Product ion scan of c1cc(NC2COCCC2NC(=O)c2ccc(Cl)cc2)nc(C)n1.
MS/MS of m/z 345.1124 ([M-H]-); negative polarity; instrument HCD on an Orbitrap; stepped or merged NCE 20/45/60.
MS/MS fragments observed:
345.1125 100
108.0566 31
41.9982 13
233.1044 13
206.0378 4
154.0063 3
111.0006 3
153.0114 3
